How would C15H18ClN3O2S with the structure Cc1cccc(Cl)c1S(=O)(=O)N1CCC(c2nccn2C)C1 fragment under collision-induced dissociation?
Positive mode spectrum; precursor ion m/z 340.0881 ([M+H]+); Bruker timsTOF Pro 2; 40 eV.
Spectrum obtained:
tall [above 30% of base peak]	109.077 [C6H9N2+]	108.069 [C6H8N2+]
medium [5-30%]	107.062	123.083	83.062 [C4H7N2+]	340.089 [C15H19ClN3O2S+]	150.103 [C8H12N3+]	96.069 [C5H8N2+]
short [below 5%]	214.065 [C8H12N3O2S+]	122.084 [C7H10N2+]	125.016
Collision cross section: 171.5
